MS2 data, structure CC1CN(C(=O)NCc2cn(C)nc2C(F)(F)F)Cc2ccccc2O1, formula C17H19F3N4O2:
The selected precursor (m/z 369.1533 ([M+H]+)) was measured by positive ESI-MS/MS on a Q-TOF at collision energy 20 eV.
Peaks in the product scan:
{"msms": [[147.081, 4], [163.049, 6, "C6H6F3N2+"], [164.108, 100], [190.087, 22, "C11H12NO2+"], [263.112, 15, "C10H14F3N4O+"], [349.148, 13, "C17H19F2N4O2+"], [369.154, 6, "C17H20F3N4O2+"]]}
